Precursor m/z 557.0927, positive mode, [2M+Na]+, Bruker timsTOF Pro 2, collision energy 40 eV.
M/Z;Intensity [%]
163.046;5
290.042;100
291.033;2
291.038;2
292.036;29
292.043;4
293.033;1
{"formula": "C10H10ClN5O2"}
